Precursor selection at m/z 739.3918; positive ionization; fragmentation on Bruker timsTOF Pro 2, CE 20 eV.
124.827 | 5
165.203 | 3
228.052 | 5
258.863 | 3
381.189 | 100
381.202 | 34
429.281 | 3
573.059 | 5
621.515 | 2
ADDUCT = [2M+Na]+
FORMULA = C19H26N4O3
